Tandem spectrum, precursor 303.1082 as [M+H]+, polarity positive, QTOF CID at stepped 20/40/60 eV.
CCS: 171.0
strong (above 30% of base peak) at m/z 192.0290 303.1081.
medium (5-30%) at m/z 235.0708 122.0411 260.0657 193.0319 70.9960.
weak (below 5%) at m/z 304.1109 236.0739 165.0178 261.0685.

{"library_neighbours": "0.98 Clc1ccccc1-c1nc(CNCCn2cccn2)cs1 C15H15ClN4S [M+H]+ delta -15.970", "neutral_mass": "302.1001", "candidate_formulas": "C16H21Cl2F (+1.6 ppm), C15H15FN4S (+2.6 ppm), C10H10N10O2 (+7.0 ppm), C8H16F2N4O6 (-9.5 ppm); 48 CHNOPSFCl formulas within 10 ppm", "formula": "C15H15FN4S", "fragments": "235.0708 C12H12FN2S+; 192.0290 C10H7FNS+", "smiles": "c1(-c2ccc(F)cc2)nc(CNCCn2cccn2)cs1"}
